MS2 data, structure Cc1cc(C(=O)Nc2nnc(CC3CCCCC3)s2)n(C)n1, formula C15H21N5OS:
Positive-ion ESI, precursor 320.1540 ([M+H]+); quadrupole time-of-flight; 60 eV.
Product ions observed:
69.009 | 4 / 81.045 | 2 = C4H5N2+ / 81.070 | 4 = C6H9+ / 82.029 | 2 / 83.085 | 2 = C6H11+ / 85.970 | 5 / 97.077 | 12 = C5H9N2+ / 100.981 | 3 / 123.056 | 100 = C6H7N2O+ / 142.008 | 5 = C4H4N3OS+ / 224.085 | 5 = C10H14N3OS+
CCS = 184.4
